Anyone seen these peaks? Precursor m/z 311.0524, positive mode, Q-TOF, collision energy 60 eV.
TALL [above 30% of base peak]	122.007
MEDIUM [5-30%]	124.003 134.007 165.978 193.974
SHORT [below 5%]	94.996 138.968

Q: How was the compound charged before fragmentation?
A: [M+H]+
Q: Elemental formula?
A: C13H14N2O3S2
Q: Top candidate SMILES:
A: C(C)CN(CC(=O)O)C(=O)c1csc(-c2cccs2)n1
